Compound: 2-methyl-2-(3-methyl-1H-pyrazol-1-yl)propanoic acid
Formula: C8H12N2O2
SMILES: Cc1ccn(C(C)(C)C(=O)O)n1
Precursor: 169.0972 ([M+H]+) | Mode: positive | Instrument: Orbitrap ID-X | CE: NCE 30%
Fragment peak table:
# mass,I
59.0488,7
83.0600,100
87.0437,2
95.0600,3
109.0146,2
123.0914,83
169.0971,7
